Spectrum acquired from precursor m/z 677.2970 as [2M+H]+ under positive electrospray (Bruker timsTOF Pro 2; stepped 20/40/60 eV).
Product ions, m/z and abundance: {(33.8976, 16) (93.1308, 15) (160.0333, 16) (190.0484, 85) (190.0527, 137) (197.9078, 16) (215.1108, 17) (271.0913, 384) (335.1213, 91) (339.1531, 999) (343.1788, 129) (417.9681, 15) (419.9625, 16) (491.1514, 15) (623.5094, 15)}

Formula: C17H20F2N2O3
